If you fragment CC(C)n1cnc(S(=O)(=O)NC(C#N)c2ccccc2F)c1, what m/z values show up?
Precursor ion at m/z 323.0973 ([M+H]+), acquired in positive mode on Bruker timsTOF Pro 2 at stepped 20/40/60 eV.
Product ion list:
#m/z | int | assignment
296.087 | 100 | C13H15FN3O2S+
173.038 | 74 | 
134.041 | 72 | C8H5FN+
124.056 | 49 | C7H7FN+
323.098 | 33 | C14H16FN4O2S+
130.991 | 29 | C3H3N2O2S+
107.030 | 16 | C7H4F+
109.076 | 8 | C6H9N2+
254.040 | 7 | C10H9FN3O2S+
191.049 | 6 | 
97.045 | 4 | C6H6F+
87.002 | 4 | C2H3N2S+
244.124 | 3 | 
70.066 | 2 | 
CCS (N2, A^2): 174.5
